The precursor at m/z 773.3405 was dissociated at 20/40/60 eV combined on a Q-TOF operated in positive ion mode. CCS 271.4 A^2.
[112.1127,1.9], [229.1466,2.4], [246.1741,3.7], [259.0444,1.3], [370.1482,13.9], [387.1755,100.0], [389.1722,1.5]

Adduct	[2M+H]+
Formula	C21H26N2O3S
Precursor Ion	C42H53N4O6S2+
Fragments	370.1482 C21H24NO3S+
Smiles	CC1CCCN(C(=O)c2cccc(CS(=O)(=O)c3ccccc3)c2)C1CN
Name	1-(1-{3-[(benzenesulfonyl)methyl]benzoyl}-3-methylpiperidin-2-yl)methanamine
